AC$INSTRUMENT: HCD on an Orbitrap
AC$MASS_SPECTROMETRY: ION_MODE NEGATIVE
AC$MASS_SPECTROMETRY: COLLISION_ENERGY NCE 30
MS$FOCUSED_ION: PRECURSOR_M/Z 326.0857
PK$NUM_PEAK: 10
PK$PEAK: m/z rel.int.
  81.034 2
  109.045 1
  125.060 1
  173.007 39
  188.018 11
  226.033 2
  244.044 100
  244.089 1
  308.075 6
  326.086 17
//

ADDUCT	[M-H]-
FORMULA	C15H18FNO4S
RDBE	7
SMILES	Cc1cc(F)ccc1S(=O)(=O)NCC(C)(O)Cc1ccco1
